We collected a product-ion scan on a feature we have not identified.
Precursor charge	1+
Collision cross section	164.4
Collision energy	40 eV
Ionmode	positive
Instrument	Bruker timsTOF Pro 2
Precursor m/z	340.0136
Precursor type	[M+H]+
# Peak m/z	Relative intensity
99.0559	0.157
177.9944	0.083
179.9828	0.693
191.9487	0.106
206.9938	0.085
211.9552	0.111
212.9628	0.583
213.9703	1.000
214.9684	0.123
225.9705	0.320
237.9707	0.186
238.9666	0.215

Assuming [M+H]+, what neutral mass results? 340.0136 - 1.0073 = 339.0063 Da.
Taking C11H9ClF3N3O2S from the 105 candidates at 10 ppm (+2.1 ppm error, RDBE 7).
Top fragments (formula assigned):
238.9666 C9H4ClN2O2S+, loss of C2H6F3N
225.9705 C7H4ClF3NS+, loss of C4H6N2O2
213.9703 C6H4ClF3NS+, loss of C5H6N2O2
212.9628 C6H3ClF3NS+, loss of C5H7N2O2
211.9552 C6H2ClF3NS+, loss of C5H8N2O2
179.9828 C6H2ClF3N+, loss of C5H8N2O2S
99.0559 C4H7N2O+, loss of C7H3ClF3NOS
For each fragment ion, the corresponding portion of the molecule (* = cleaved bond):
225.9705 *CSc1ncc(C(F)(F)F)cc1Cl
213.9703 *Sc1ncc(C(F)(F)F)cc1Cl
212.9628 *Sc1ncc(C(F)(F)F)cc1Cl
211.9552 *Sc1ncc(C(F)(F)F)cc1Cl
Candidate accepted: COCc1nc(CSc2ncc(C(F)(F)F)cc2Cl)no1, C11H9ClF3N3O2S.
